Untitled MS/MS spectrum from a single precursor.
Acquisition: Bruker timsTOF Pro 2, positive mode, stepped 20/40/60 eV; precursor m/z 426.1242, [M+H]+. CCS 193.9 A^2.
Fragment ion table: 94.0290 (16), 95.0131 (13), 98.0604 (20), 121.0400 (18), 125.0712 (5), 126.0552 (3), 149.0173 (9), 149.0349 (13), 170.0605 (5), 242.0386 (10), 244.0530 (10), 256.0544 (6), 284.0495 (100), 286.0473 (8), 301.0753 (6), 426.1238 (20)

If [M+H]+ is correct, the neutral compound is 426.1242 - 1.0073 = 425.1169 Da.
Candidates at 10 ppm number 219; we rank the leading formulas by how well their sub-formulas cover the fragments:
C17H20FN5O5S 0.0 ppm, 100%
C19H17FN7O2P +0.9 ppm, 100%
C18H24N3O5PS -1.2 ppm, 100%
C20H19N5O4S +2.7 ppm, 100%
Tie-break: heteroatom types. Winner C20H19N5O4S (+2.7 ppm, RDBE 14); runner-up C17H20FN5O5S needs more element kinds.
Peak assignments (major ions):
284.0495 C14H10N3O2S+, loss of C6H10N2O2
256.0544 C13H10N3OS+, loss of C7H10N2O3
244.0530 C12H10N3OS+, loss of C8H10N2O3
242.0386 C12H8N3OS+, loss of C8H12N2O3
149.0349 C7H5N2O2+, loss of C13H15N3O2S
121.0400 C6H5N2O+, loss of C14H15N3O3S
98.0604 C5H8NO+, loss of C15H12N4O3S
95.0131 C5H3O2+, loss of C15H17N5O2S
94.0290 C5H4NO+, loss of C15H16N4O3S
Here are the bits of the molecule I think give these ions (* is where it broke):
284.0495 *C(=O)CSc1nnc(-c2ccco2)n1-c1ccccc1
256.0544 *CSc1nnc(-c2ccco2)n1-c1ccccc1
244.0530 *Sc1nnc(-c2ccco2)n1-c1ccccc1
242.0386 *Sc1nnc(-c2ccco2)n1-c1ccccc1
Identified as N-(2-{[5-(furan-2-yl)-4-phenyl-4H-1,2,4-triazol-3-yl]sulfanyl}acetyl)-2-(2-oxopyrrolidin-1-yl)acetamide (C20H19N5O4S); SMILES: O=C(CSc1nnc(-c2ccco2)n1-c1ccccc1)NC(=O)CN1CCCC1=O
